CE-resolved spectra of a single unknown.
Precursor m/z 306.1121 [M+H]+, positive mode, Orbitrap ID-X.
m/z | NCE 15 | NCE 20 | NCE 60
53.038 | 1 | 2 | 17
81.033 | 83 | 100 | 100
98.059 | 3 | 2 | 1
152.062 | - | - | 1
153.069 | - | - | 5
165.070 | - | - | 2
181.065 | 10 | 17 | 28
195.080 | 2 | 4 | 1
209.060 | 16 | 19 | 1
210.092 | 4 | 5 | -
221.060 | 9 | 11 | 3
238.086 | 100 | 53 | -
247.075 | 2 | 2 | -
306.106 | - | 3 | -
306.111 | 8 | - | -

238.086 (C15H12NO2+) is most intense at low collision energy but is overtaken by 81.033 (C5H5O+) at high collision energy.
1. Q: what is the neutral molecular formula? C19H15NO3
2. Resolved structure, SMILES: O=C(Cc1coc2ccc3ccccc3c12)NCc1ccco1
